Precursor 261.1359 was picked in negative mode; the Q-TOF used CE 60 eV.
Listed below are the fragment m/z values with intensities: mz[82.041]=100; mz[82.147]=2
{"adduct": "[M-H]-", "neutral_mass": "262.1430", "formula": "C13H18N4O2", "fragments": "82.041 C3H4N3-", "groups": "urea, furan, pyrazole", "smiles": "CCC(C)n1nccc1NC(=O)NCc1ccoc1"}
